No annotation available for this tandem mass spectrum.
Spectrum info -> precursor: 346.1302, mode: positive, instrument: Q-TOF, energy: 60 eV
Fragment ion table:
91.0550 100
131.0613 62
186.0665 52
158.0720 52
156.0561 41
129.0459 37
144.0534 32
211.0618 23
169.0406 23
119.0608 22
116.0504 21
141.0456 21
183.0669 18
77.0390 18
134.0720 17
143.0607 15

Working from [M+H]+: M = 346.1302 - 1.0073 = 345.1229 Da.
Formula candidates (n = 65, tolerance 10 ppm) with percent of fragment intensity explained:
C19H15N5O2 +1.0 ppm, 100%
C14H18F3N5S -1.7 ppm, 93%
C16H16FN5O3 -2.3 ppm, 100%
C14H16ClN9 +3.5 ppm, 94%
Result: C19H15N5O2 (+1.0 ppm, RDBE 15). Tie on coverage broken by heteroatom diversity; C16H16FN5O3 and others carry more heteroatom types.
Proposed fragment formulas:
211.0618 C11H7N4O+, loss of C8H9NO
183.0669 C10H7N4+, loss of C9H9NO2
116.0504 C8H6N+, loss of C11H10N4O2
91.0550 C7H7+, loss of C12H9N5O2; benzyl/tropylium
77.0390 C6H5+, loss of C13H11N5O2; phenyl
Which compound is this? 6-[(2,3-dihydro-1-benzofuran-3-yl)amino]-1-phenyl-1H,4H,5H-pyrazolo[3,4-d]pyrimidin-4-one, C19H15N5O2, SMILES O=c1[nH]c(NC2COc3ccccc32)nc2c1cnn2-c1ccccc1.
